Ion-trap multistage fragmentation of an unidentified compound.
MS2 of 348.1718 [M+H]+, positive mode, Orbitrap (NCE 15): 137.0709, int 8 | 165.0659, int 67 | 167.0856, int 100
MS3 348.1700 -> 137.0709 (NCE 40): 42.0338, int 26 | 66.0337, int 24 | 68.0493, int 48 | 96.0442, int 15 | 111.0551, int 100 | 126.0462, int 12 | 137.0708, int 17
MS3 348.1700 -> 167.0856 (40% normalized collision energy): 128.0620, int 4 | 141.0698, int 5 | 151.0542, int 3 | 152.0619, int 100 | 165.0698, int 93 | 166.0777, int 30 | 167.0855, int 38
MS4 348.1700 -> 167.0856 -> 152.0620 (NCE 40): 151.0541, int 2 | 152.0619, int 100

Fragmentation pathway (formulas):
C21H22N3O2+ -(C14H13NO)-> C7H9N2O+
C21H22N3O2+ -(C8H11N3O2)-> C13H11+ -(CH3)-> C12H8+
Q: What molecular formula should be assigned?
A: C21H21N3O2
Q: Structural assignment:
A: O=C(NC(c1ccccc1)c1ccccc1)C(C)n1nc(C)ccc1=O
